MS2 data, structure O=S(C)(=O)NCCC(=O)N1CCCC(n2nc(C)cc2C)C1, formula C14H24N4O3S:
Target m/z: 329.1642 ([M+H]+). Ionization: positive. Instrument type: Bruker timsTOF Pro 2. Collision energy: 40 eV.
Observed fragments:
large, 30-100%: 84.081. medium, 5-30%: 108.012,138.092. small, 0-5%: 116.062,150.023,97.076,233.096.
CCS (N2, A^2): 166.4
